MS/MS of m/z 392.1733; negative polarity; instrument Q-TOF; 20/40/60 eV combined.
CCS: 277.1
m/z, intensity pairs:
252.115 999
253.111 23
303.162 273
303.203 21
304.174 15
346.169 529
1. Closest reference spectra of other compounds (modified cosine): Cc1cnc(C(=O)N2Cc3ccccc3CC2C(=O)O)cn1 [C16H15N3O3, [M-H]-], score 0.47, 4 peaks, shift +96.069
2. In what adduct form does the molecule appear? [M+HCOO]-
3. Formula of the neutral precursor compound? C17H22FN5O2
4. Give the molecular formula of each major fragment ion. 346.169 C17H21FN5O2-; 252.115 C12H15FN3O2-
5. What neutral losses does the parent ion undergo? CH2O2 (formic acid from the adduct) to 346.169
6. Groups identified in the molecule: methoxy, aniline nitrogen, urea, benzene ring, piperazine, pyrazole, aryl fluoride
7. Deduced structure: O(C)c1cc(N2CCN(C(=O)NCc3c[nH]nc3C)CC2)ccc1F
8. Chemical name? 4-(4-fluoro-3-methoxyphenyl)-N-[(3-methyl-1H-pyrazol-4-yl)methyl]piperazine-1-carboxamide
